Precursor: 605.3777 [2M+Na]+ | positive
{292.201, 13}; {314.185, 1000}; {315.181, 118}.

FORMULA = C16H25N3O2
PRECURSOR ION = C32H50N6NaO4+
INSTRUMENT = Bruker timsTOF Pro 2
COLLISION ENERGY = stepped 20/40/60 eV
CCS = 236.0
